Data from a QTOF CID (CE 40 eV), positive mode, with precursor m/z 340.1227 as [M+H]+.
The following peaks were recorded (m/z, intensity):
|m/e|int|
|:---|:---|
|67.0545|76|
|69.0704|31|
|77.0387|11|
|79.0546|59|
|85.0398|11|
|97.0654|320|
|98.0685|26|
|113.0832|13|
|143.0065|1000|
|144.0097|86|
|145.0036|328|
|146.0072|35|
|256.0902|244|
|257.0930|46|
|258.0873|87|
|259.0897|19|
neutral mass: 339.1150
formula: C16H19ClFN3O2
rdbe: 8
groups: secondary amine; benzene ring; aryl fluoride; aryl chloride
smiles: C1COCCC1C(NCc1cc(Cl)ccc1F)c1nc(C)no1
